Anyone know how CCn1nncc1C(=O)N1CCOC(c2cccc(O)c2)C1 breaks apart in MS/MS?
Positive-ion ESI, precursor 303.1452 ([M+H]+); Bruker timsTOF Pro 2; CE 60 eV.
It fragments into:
77.0385 (84) C6H5+
89.0385 (45) C7H5+
91.0542 (100) C7H7+
103.0544 (56) C8H7+
107.0495 (90) C7H7O+
115.0542 (48) C9H7+
116.0511 (59) C8H6N+
131.0498 (51) C9H7O+
